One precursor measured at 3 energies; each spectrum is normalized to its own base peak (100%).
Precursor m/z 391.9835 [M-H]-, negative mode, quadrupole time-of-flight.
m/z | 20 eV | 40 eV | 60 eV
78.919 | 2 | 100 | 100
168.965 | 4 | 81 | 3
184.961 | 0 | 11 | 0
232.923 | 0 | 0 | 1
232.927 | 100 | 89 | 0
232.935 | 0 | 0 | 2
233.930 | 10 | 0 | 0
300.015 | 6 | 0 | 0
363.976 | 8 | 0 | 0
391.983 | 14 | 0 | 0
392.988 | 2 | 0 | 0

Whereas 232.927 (C7H6BrO2S-) is the most intense fragment under gentle conditions, 78.919 (Br-) prevails under harsh ones.
1. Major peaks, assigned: 232.927 C7H6BrO2S-, 168.965 C7H6Br-, 78.919 Br-
2. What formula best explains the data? C14H12BrN5O2S
3. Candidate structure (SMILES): Cc1cc(S(=O)(=O)Nc2ccccc2-n2cnnn2)ccc1Br
